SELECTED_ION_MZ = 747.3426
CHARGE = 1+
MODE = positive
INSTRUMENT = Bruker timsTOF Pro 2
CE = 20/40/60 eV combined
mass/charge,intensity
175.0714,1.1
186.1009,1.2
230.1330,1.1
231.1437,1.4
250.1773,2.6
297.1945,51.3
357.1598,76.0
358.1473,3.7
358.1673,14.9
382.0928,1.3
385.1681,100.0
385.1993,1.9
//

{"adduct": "[2M+Na]+", "neutral_mass": "362.1776", "formula": "C18H26N4O2S", "groups": "amide; piperidine", "smiles": "CC(C)c1nnsc1C(=O)NC1CCN(C(=O)C23CCCC2C3)CC1"}
